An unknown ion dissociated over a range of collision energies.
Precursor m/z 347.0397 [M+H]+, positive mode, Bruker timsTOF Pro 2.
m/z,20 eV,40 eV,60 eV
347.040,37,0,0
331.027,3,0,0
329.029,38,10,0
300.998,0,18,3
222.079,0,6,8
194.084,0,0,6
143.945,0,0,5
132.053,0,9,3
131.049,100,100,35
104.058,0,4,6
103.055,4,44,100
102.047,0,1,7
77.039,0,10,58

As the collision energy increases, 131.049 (C9H7O+) gives way to 103.055 (C8H7+) as the dominant ion.
From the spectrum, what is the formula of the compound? C16H15BrN2O2
Compound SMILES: C=Cc1ccc(C(=O)Nc2cn(CC)cc(Br)c2=O)cc1
